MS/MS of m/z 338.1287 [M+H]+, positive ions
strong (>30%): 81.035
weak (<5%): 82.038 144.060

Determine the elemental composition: C14H19N5O3S. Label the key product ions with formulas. 81.035 C5H5O+. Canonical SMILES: CC(C)c1nnc(SCCC(=O)NC(N)=O)n1Cc1ccco1. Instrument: Bruker timsTOF Pro 2. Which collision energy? 40 eV. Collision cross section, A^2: 253.6.
